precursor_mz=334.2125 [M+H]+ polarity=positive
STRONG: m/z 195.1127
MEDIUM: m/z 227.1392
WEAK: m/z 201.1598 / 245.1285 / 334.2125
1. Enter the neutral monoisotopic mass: 333.2052
2. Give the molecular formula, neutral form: C18H27N3O3
3. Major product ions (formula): 245.1285 C14H17N2O2+; 227.1392 C11H19N2O3+; 195.1127 C10H15N2O2+
4. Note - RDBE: 7
5. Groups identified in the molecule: amide; methoxy; urea; benzene ring; piperidine
6. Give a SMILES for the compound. COCC(C)NC(=O)C1CCCN(C(=O)Nc2cccc(C)c2)C1
7. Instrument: Orbitrap ID-X
8. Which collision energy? 20% (normalized)
